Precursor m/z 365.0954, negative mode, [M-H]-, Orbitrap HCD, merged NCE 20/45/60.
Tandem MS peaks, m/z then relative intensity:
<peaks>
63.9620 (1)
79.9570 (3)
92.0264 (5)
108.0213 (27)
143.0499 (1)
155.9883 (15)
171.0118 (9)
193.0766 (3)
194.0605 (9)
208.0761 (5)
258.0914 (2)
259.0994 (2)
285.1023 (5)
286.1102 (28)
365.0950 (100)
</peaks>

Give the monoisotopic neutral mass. 366.1038. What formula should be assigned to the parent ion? C20H17N2O3S-. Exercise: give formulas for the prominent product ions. 171.0118 C7H7O3S-, 155.9883 C6H4O3S-, 92.0264 C6H4O-. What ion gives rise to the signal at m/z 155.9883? C6H4O3S-. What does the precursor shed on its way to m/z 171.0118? C13H10N2. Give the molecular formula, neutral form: C20H18N2O3S. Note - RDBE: 13. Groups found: methoxy; aniline nitrogen; sulfonamide; benzene ring; pyridine. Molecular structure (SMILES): COc1ccc(S(=O)(=O)Nc2ccccc2C=Cc2ccncc2)cc1.
